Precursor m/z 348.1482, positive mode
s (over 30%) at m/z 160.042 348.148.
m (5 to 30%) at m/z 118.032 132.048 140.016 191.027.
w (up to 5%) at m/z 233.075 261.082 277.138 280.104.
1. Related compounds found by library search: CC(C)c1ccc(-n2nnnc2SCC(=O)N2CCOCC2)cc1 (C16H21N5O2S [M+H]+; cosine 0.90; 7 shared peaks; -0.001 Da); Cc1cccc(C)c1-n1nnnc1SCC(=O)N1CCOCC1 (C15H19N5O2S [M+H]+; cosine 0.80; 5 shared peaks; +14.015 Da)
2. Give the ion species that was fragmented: [M+H]+
3. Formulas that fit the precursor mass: C10H24Cl2FN7O (+1.7 ppm), C16H21N5O2S (-1.9 ppm), C10H20F3N5O5 (-2.1 ppm); 31 CHNOPSFCl formulas within 5 ppm
4. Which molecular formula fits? C16H21N5O2S
5. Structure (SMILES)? Cc1cc(CNC(=O)c2sc(C)nc2C)nc(N2CCOCC2)n1
6. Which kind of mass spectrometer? Orbitrap ID-X
7. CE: 20% (normalized)
